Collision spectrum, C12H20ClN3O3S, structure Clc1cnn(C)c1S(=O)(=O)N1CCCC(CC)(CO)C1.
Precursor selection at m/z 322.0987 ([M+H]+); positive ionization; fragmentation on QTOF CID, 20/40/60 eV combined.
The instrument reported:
mz,intensity,formula
73.980,83,
80.038,201,C4H4N2+
96.082,146,C6H10N+
110.097,78,C7H12N+
124.113,113,C8H14N+
131.001,86,
178.968,341,C4H4ClN2O2S+
222.010,167,C6H9ClN3O2S+
248.026,72,C8H11ClN3O2S+
262.042,170,C9H13ClN3O2S+
304.089,999,C12H19ClN3O2S+
322.100,85,C12H21ClN3O3S+
